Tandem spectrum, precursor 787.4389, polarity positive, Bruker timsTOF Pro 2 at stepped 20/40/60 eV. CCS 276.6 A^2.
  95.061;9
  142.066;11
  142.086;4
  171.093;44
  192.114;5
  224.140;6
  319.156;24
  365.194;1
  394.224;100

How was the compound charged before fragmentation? [2M+H]+
Formula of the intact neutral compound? C22H27N5O2
Major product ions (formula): 394.224 C22H28N5O2+, 319.156 C19H19N4O+, 171.093 C11H11N2+, 142.066 C10H8N+, 95.061 C5H7N2+
What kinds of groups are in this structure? lactam; methoxy; secondary amine; benzene ring; pyridine; pyrazole
Putative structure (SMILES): COCCN1C(=O)CC(CNCc2ccc3ncccc3c2)C1c1cnn(C)c1
